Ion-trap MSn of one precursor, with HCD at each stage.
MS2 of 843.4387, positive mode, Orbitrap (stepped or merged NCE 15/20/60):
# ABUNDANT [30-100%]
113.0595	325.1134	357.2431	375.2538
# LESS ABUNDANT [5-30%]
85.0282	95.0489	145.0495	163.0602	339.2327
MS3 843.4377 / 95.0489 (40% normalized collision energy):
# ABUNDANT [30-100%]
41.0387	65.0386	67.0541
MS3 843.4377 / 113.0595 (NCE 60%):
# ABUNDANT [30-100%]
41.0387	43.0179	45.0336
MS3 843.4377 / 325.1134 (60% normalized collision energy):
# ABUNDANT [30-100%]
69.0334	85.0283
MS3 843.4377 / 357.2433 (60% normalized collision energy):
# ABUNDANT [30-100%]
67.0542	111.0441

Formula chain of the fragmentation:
C42H67O17+, minus C36H60O16 gives C6H7O+
C42H67O17+, minus C36H58O15 gives C6H9O2+
C42H67O17+, minus C30H46O7 gives C12H21O10+
C42H67O17+, minus C19H34O14 gives C23H33O3+
{"adduct": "[M+H]+", "formula": "C42H66O17", "class": "Steroid lactones", "smiles": "COC1CC(OC2CCC3(C)C(CCC4C3CCC3(C)C(C5=CC(=O)OC5)CCC43O)C2)OC(C)C1OC1OC(COC2OC(CO)C(O)C(O)C2O)C(O)C(O)C1O", "name": "Echujin", "main_family": "Apocynaceae"}
